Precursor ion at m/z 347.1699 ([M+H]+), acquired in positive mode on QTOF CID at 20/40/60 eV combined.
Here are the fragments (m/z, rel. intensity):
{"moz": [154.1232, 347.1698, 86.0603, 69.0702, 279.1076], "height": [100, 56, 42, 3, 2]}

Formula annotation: C15H21F3N4O2. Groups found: amide; tertiary amine; morpholine; pyrazole; trifluoromethyl. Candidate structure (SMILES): O=C(Nc1cnn(CC(F)(F)F)c1)C1COCCN1CC1CCC1.
